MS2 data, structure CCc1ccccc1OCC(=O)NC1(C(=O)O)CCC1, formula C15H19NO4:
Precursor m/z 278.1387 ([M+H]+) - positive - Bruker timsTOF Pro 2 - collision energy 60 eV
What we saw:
| m/z | rel. int. | ion |
|---|---|---|
| 77.0398 | 100 | C6H5+ |
| 79.0558 | 69 | C6H7+ |
| 82.0659 | 5 | C5H8N+ |
| 91.0552 | 18 | C7H7+ |
| 103.0552 | 97 | C8H7+ |
| 105.0707 | 100 | C8H9+ |
| 120.0579 | 16 | C8H8O+ |
| 135.0811 | 15 | C9H11O+ |
